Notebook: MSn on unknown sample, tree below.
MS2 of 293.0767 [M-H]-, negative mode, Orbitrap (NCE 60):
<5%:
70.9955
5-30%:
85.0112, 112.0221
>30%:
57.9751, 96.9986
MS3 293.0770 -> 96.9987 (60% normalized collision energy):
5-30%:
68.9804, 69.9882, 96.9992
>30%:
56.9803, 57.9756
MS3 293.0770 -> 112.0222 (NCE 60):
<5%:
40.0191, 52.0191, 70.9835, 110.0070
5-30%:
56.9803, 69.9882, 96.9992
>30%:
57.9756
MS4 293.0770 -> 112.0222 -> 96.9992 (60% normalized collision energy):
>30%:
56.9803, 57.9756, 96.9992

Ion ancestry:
C14H14FN2O2S- -(C10H11FNO2)-> C4H3NS-
C14H14FN2O2S- -(C9H8FNO2)-> C5H6NS- -(CH3)-> C4H3NS-
Q: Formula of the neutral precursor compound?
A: C14H15FN2O2S
Q: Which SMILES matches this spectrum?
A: Cc1ncc(CN(C)C(C(=O)O)c2ccccc2F)s1
